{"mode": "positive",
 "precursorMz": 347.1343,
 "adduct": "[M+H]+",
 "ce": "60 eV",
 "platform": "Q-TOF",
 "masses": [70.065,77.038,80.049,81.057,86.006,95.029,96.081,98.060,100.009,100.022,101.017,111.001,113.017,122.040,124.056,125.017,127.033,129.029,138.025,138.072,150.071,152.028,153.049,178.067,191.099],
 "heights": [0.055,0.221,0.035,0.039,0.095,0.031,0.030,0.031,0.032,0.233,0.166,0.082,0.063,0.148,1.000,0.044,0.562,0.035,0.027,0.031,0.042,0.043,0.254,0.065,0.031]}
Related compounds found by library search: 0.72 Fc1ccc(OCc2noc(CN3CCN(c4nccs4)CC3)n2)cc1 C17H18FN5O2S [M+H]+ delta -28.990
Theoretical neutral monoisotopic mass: 346.1264
Determine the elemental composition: C17H19FN4OS
Key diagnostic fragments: 77.038 = phenyl; 70.065 = pyrrolinium (proline/pyrrolidine immonium)
Report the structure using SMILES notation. O=C1C(N2CCN(c3nccs3)CC2)CCN1c1ccccc1F
